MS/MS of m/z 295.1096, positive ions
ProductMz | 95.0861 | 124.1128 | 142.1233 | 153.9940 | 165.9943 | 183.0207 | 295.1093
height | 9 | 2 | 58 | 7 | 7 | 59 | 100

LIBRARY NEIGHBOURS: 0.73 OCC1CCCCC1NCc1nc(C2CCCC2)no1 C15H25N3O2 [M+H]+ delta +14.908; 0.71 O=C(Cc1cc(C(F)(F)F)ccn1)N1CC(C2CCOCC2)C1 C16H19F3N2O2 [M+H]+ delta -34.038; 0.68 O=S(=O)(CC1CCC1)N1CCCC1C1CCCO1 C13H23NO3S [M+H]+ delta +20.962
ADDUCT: [M+H]+
FORMULA: C12H17F3N2OS
FRAGMENTS: 183.0207 C5H6F3N2S+; 165.9943 C5H3F3NS+; 153.9940 C4H3F3NS+; 142.1233 C8H16NO+; 95.0861 C7H11+
SMILES: s1cc(C(F)(F)F)nc1CNC1CCCCC1CO
INSTRUMENT: Bruker timsTOF Pro 2
COLLISION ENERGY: 20 eV
CCS: 163.6
